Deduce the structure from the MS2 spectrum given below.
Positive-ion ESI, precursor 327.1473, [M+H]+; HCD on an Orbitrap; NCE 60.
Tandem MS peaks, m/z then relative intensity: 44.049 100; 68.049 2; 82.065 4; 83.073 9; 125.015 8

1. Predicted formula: C16H23ClN2O3
2. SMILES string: COC(=O)NCCOC(c1cccc(Cl)c1)C1CCCNC1
